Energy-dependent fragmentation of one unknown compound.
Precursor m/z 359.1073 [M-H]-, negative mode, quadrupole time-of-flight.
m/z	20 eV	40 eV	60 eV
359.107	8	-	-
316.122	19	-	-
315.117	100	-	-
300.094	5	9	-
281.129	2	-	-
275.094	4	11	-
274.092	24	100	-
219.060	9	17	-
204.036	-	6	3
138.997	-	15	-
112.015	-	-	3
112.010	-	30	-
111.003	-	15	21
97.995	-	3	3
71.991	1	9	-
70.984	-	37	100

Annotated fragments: 315.117 C17H19N2O2S-, 219.060 C11H11N2OS-, 138.997 C5H3N2OS-, 112.010 C4H4N2S-, 111.003 C4H3N2S-. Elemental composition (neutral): C18H20N2O4S. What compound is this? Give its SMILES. COc1cccc(C2(C(=O)NCc3nc(C(=O)O)cs3)CCCC2)c1.
